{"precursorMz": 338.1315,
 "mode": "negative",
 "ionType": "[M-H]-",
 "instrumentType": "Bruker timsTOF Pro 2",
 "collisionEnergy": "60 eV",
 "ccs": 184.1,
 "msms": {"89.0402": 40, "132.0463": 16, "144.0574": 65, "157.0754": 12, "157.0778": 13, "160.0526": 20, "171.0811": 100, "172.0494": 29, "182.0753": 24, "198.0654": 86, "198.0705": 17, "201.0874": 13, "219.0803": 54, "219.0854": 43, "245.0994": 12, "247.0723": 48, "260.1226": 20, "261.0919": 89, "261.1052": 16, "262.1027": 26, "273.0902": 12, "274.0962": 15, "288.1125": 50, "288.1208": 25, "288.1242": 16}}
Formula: C19H18FN3O2
Smiles: Cc1ccc(C(=O)Nc2ccc3[nH]c(C4CCCO4)nc3c2)c(F)c1
